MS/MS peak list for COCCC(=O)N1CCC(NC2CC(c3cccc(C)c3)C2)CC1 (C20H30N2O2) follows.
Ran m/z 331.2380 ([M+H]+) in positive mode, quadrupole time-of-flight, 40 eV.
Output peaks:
[
[84.082,53]
[91.055,12]
[103.055,2]
[105.070,41]
[115.055,6]
[117.070,27]
[128.063,5]
[129.070,9]
[130.078,41]
[138.092,10]
[143.086,12]
[145.102,100]
]
Collision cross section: 181.2
